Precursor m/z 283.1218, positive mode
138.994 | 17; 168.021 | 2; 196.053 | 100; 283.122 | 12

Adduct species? [M+H]+
exact_mass_neutral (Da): 282.1135
Assigned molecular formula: C14H19ClN2O2
Identify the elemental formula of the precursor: C14H20ClN2O2+
Elucidated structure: O=C(NCCCN1CCOCC1)c1ccc(Cl)cc1
Assigned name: Eprobemide
MS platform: Orbitrap ID-X
Energy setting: NCE 30
